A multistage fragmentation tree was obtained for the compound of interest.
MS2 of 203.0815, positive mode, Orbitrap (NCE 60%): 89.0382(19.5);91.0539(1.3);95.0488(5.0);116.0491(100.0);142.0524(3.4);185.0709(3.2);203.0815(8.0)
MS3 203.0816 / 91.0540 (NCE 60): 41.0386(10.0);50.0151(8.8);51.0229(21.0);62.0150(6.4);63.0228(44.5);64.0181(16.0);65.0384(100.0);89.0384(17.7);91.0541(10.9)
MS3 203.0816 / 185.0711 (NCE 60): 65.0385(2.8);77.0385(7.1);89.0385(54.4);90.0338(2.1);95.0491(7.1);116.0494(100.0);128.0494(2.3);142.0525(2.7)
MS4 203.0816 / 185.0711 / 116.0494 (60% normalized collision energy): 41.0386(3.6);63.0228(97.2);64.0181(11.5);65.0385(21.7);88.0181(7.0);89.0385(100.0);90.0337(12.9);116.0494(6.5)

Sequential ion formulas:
C11H11N2O2+, minus H2O gives C11H9N2O+
adduct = [M+H]+
formula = C11H10N2O2
smiles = Cn1nc(C(=O)O)cc1-c1ccccc1
